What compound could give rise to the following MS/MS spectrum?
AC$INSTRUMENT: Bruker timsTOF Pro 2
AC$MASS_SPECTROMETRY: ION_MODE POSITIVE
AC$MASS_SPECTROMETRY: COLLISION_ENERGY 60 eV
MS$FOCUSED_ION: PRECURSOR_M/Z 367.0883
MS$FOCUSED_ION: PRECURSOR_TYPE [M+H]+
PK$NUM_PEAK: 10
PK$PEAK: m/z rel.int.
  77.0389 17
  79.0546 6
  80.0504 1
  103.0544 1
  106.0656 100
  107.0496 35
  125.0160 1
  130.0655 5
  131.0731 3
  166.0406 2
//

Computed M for [M+H]+: 367.0883 - 1.0073 = 366.0810
Mass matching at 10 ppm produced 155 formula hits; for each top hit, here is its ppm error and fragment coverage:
C16H11FN8S -0.3 ppm, 100%
C10H10F4N8O3 -0.5 ppm, 100%
C17H19ClN2O3S +1.5 ppm, 100%
Coverage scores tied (C17H19ClN2O3S, C16H11FN8S); formula set to C17H19ClN2O3S (+1.5 ppm, RDBE 9).
Reading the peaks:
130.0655 C9H8N+, loss of C8H12ClNO3S
107.0496 C7H7O+, loss of C10H13ClN2O2S
106.0656 C7H8N+, loss of C10H12ClNO3S
79.0546 C6H7+, loss of C11H13ClN2O3S
77.0389 C6H5+, loss of C11H15ClN2O3S; phenyl
In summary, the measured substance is C1(c2ccc(Cl)cc2)CN(Cc2ccc(S(N)(=O)=O)cc2)CCO1, of composition C17H19ClN2O3S.
